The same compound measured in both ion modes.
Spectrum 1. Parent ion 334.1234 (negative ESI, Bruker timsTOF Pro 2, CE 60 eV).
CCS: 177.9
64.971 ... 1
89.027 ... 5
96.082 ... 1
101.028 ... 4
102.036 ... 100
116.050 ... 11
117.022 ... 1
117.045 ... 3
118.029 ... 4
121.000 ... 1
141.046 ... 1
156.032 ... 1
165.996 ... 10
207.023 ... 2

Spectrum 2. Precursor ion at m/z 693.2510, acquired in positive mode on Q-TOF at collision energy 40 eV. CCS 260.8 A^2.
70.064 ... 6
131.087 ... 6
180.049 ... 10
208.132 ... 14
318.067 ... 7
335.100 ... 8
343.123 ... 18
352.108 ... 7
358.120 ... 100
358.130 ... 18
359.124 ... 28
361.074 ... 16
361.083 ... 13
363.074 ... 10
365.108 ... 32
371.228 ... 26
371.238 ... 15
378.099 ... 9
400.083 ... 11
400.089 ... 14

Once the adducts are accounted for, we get 335.1307 from 334.1234 as [M-H]-, 335.1309 from 693.2510 as [2M+Na]+.
FORMULA	C16H21N3O3S
FRAGMENTS	from the [2M+Na]+ precursor, 358.120 C16H21N3NaO3S+, 70.064 C4H8N+
SMILES	CC(NS(=O)(=O)c1cccc(C#N)c1)C(=O)N1CCCCC1C
